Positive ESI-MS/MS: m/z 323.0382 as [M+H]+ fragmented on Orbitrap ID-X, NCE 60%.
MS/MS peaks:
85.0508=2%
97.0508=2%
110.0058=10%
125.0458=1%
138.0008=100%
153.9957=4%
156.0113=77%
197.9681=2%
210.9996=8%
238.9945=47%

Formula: C11H10N6O2S2
Smiles: c1(=O)c2sccc2nc(SCC(=O)Nc2ncn[nH]2)n1C
